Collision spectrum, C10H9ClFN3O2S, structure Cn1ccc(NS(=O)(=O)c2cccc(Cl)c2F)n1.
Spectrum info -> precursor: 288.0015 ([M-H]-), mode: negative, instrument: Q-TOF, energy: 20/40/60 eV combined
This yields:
S [>30%]:
252.972 [C9H4ClN3O2S-], 288.002 [C10H8ClFN3O2S-]
M [5-30%]:
81.034, 128.990 [C6H3ClF-], 153.033, 189.009, 267.995 [C10H7ClN3O2S-]
W [<5%]:
96.056 [C4H6N3-], 177.021, 240.985 [C9H6ClN2O2S-]
